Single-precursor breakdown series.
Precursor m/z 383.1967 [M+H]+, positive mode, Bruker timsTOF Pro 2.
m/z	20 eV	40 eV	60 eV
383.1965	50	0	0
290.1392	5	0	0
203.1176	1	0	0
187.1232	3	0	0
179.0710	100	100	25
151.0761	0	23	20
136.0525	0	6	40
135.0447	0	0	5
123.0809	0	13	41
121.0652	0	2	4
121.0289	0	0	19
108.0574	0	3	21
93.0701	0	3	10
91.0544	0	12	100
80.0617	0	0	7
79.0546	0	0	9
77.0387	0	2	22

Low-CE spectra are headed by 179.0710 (C10H11O3+); high-CE spectra are headed by 91.0544 (C7H7+).
Question: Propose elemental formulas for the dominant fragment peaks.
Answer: 179.0710 C10H11O3+, 151.0761 C9H11O2+, 136.0525 C8H8O2+, 123.0809 C8H11O+, 121.0289 C7H5O2+, 108.0574 C7H8O+, 93.0701 C7H9+, 91.0544 C7H7+
Question: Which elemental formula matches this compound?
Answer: C22H26N2O4
Question: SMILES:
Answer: COc1cc(C(=O)N2CCC(C(=O)Nc3ccccc3)CC2)cc(OC)c1C
